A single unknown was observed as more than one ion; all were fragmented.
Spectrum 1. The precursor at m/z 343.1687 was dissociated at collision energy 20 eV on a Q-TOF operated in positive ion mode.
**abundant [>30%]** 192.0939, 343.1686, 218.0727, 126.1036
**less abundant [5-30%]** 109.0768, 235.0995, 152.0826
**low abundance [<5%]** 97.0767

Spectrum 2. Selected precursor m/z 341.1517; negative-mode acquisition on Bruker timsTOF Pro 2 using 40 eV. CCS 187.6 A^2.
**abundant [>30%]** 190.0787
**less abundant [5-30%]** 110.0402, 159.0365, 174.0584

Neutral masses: 342.1614 from 343.1687 as [M+H]+; 342.1590 from 341.1517 as [M-H]-.
{"formula": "C17H19FN6O", "fragments": "from the [M+H]+ precursor, 235.0995 C11H12FN4O+; 218.0727 C11H9FN3O+; 192.0939 C10H11FN3+; 152.0826 C7H10N3O+; 126.1036 C6H12N3+", "smiles": "Cc1cc(NC(=O)NCCc2ccnn2C)nn1-c1cccc(F)c1"}
